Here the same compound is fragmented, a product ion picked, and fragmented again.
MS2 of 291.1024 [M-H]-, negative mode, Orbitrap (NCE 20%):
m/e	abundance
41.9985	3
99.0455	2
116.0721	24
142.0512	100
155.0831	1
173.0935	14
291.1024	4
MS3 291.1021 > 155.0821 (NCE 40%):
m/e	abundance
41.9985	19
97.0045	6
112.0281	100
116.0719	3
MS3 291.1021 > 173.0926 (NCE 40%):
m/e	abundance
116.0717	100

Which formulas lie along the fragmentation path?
C11H19N2O5S- -(C4H8O3S)-> C7H11N2O2-
C11H19N2O5S- -(C4H6O2S)-> C7H13N2O3-
formula: C11H20N2O5S
name: (2R)-2-{[(1,1-dioxo-1lambda6-thiolan-3-yl)(methyl)carbamoyl]amino}-3-methylbutanoic acid
smiles: C1CS(=O)(=O)CC1N(C)C(=O)NC(C(=O)O)C(C)C
